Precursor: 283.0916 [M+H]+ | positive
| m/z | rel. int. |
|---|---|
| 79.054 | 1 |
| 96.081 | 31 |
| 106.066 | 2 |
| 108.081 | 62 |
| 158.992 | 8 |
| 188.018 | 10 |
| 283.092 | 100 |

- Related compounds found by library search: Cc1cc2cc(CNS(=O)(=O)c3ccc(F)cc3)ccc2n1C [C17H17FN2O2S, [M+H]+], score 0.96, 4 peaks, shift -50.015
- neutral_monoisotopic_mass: 282.0838
- Identify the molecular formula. C13H15FN2O2S
- Annotation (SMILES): N#CCCN(CC1CC1)S(=O)(=O)c1ccccc1F
- MS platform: Bruker timsTOF Pro 2
- CE: 20 eV
- CCS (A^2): 158.0
